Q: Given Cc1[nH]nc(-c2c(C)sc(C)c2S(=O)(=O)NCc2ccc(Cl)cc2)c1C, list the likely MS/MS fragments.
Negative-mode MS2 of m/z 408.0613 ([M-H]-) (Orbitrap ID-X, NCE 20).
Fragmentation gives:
**+++ (>30%)** 205.079 269.040
**++ (5-30%)** 64.970 201.972 408.059
